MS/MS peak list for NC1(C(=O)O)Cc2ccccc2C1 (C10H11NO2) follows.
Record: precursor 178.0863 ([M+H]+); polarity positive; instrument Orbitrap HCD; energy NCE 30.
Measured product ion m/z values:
132.0805 100 C9H10N+
117.0696 10 C9H9+
115.0540 7 C9H7+
133.0646 3 C9H9O+
106.9997 3
